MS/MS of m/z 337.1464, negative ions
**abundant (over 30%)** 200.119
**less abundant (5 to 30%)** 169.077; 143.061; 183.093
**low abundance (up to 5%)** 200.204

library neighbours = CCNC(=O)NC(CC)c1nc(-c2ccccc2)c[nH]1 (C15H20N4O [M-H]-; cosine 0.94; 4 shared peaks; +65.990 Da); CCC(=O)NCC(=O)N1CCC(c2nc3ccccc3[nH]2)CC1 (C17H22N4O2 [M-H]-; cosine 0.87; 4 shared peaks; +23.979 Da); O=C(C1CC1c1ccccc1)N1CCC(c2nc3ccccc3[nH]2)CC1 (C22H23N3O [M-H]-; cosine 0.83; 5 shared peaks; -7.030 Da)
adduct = [M-H]-
neutral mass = 338.1543
formula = C19H19FN4O
fragments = 200.119 C12H14N3-, 183.093 C12H11N2-, 169.077 C11H9N2-, 143.061 C9H7N2-
smiles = CCC(NC(=O)Nc1ccc(F)cc1)c1nc(-c2ccccc2)c[nH]1
name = 1-(4-fluorophenyl)-3-[1-(4-phenyl-1H-imidazol-2-yl)propyl]urea
instrument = Bruker timsTOF Pro 2
collision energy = 40 eV
ccs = 183.2
